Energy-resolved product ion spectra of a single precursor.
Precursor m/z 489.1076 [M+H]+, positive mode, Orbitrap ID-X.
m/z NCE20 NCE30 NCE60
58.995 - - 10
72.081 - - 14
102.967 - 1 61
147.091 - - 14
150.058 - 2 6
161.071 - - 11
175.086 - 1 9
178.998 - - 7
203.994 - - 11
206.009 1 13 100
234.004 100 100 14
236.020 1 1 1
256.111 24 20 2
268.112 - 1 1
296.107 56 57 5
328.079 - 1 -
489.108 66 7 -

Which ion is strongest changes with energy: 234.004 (C11H8NOS2+) at the low end, 206.009 (C10H8NS2+) at the high end.
Give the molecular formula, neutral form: C22H24N4O3S3
Molecular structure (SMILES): CS(=O)(=O)N1CCN(c2ccccc2NC(=O)CSc2nc(-c3ccccc3)cs2)CC1
